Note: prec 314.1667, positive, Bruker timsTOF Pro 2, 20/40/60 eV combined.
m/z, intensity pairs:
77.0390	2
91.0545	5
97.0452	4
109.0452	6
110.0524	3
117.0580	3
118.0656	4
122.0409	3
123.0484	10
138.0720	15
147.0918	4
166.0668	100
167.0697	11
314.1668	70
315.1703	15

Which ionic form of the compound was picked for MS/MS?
[M+H]+
Enter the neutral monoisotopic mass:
313.1590
Give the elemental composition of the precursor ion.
C18H21FN3O+
m/z 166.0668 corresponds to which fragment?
C9H9FNO+
Assign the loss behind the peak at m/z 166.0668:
C9H12N2
Assigned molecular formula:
C18H20FN3O
Detected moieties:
amide, aniline nitrogen, benzene ring, pyridine, pyrrolidine, aryl fluoride
Assigned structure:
CN(C)c1ccc(C(=O)N2CCCC2c2ccncc2)cc1F
